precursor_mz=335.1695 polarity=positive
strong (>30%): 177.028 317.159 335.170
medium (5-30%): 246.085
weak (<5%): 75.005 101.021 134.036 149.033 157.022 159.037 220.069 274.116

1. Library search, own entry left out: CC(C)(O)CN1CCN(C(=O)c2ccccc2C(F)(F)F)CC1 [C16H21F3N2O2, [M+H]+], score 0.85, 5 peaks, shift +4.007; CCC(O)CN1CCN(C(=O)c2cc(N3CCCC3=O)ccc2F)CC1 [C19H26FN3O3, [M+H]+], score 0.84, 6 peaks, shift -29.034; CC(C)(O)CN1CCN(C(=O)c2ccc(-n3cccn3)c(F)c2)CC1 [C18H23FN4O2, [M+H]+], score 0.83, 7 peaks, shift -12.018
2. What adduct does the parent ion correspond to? [M+H]+
3. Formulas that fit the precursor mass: C14H21F3N4O2 (+1.7 ppm), C12H26N6OS2 (+3.8 ppm), C11H25F3N4O2S (-8.4 ppm); 38 CHNOPSFCl formulas within 10 ppm
4. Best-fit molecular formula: C14H21F3N4O2
5. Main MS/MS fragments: 317.159 C14H20F3N4O+, 246.085 C10H11F3N3O+, 177.028 C6H4F3N2O+
6. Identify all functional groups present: amide, alcohol, tertiary amine, piperazine, pyrazole, trifluoromethyl
7. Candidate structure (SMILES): FC(F)(F)c1nn(C)cc1C(=O)N1CCN(CC(C)(C)O)CC1
8. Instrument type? Bruker timsTOF Pro 2
9. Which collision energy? 20/40/60 eV combined
10. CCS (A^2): 176.3
